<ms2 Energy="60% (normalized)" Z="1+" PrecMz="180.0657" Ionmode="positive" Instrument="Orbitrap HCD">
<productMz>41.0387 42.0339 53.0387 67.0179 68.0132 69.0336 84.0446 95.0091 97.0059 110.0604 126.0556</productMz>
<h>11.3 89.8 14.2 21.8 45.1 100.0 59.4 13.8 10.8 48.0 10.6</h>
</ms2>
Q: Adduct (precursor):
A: [M+H-H2O]+
Q: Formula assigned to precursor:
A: C9H10NO3+
Q: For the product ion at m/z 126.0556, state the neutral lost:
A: C3H2O
Q: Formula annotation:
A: C9H11NO4
Q: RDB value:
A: 5
Q: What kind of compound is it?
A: Carboxylic acids and derivatives
Q: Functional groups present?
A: carboxylic acid; phenol; pyridine
Q: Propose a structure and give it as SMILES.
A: Cc1cc(O)cc(=O)n1C(C)C(=O)O
Q: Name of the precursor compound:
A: 2-(4-hydroxy-6-methyl-2-oxopyridin-1(2H)-yl)propanoic acid
